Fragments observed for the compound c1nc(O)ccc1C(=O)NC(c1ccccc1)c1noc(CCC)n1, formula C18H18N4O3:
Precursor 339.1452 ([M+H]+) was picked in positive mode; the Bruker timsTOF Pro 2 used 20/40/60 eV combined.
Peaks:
77.0384;6  94.0291;19  102.0467;13  104.0500;9  106.0657;20  122.0242;67  124.0395;5  131.0608;40  132.0450;25  149.0350;47  154.0657;10  159.0555;15  182.0605;8  201.1030;100  227.0817;21  339.1464;19
Ion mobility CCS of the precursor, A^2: 196.3
